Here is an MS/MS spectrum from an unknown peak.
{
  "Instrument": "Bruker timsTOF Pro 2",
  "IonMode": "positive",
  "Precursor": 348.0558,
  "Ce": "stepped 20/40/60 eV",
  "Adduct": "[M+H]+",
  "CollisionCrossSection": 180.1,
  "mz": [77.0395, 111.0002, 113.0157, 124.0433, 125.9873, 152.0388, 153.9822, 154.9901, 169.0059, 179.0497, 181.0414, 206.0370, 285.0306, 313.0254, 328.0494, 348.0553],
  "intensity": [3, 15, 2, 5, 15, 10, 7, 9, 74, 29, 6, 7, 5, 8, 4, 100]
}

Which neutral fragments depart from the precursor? FH (hydrogen fluoride) to 328.0494
Assigned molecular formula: C16H11ClFN3O3
Sum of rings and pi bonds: 12
Structural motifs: amide; methoxy; benzene ring; pyrimidine; aryl fluoride; aryl chloride
What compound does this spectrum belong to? 5-chloro-N-(7-fluoro-4-oxo-3,4-dihydroquinazolin-6-yl)-2-methoxybenzamide
Please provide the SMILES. COc1ccc(Cl)cc1C(=O)Nc1cc2c(=O)[nH]cnc2cc1F
